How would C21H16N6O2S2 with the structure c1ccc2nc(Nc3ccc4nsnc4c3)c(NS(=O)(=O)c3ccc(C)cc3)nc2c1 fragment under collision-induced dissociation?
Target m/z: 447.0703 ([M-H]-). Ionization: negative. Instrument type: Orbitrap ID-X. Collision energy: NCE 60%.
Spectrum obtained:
m/z  intensity  ion
63.962  8  O2S-
91.055  3  C7H7-
150.013  4  C6H4N3S-
155.017  14  C7H7O2S-
264.034  25
291.045  100
